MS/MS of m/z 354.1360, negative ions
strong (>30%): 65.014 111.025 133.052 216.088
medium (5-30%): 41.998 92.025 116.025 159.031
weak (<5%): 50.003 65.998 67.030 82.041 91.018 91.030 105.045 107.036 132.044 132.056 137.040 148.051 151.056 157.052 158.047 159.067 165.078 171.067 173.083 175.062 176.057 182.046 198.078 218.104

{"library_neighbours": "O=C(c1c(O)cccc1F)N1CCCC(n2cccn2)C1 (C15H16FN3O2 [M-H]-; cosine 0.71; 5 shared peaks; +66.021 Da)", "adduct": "[M-H]-", "candidate_formulas": "C18H18FN5O2 (-3.3 ppm), C16H17F4N5 (+3.6 ppm), C18H23F2NO2S (+4.3 ppm); 30 CHNOPSFCl formulas within 5 ppm", "formula": "C18H18FN5O2", "fragments": "41.998 CNO-", "diagnostic_ions": "41.998 = cyanate", "class": "Phenylpropanoids and polyketides / Macrolactams", "name": "Repotrectinib", "smiles": "C1(C)CNC(=O)c2cnn3ccc(nc23)NC(C)c2cc(F)ccc2O1", "instrument": "Orbitrap ID-X", "collision_energy": "60% (normalized)"}
